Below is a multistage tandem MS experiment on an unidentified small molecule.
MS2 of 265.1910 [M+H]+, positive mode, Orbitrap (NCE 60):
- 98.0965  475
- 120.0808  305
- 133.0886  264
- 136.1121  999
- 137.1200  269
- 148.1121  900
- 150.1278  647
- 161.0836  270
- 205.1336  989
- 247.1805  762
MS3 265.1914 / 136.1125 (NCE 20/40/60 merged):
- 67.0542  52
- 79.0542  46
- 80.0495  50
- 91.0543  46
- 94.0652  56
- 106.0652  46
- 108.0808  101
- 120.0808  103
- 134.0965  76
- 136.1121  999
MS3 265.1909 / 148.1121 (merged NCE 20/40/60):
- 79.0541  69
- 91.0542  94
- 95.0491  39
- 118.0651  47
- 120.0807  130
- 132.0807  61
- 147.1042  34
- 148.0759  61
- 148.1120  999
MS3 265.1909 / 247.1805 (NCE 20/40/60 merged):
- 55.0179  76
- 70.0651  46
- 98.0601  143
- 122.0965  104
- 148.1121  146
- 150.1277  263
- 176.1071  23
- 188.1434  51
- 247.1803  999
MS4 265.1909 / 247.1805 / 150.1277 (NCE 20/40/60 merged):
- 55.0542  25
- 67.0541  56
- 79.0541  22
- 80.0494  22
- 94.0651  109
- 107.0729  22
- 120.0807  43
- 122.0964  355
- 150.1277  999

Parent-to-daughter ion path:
C15H25N2O2+, minus C6H11NO2 gives C9H14N+
C15H25N2O2+, minus C5H11NO2 gives C10H14N+
C15H25N2O2+, minus H2O gives C15H23N2O+, minus C5H7NO gives C10H16N+
Which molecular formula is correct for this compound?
C15H24N2O2
Natural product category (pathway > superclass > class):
Alkaloids; Lysine alkaloids; Quinolizidine alkaloids
Tentative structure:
O=C1CCCC2C3CCC[N+]4([O-])CCCC(CN12)C34
Common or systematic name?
Oxymatrine
Which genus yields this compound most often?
Sophora
